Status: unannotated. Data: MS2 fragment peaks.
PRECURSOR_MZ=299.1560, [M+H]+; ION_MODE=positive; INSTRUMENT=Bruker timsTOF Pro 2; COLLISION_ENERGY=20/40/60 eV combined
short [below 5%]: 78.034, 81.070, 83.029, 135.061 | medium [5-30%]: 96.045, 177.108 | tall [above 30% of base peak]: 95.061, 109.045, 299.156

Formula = C18H19FN2O
Rdbe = 10
Smiles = O=C(Nc1ccncc1)C1(c2ccc(F)cc2)CCCCC1
Name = 1-(4-fluorophenyl)-N-(pyridin-4-yl)cyclohexane-1-carboxamide
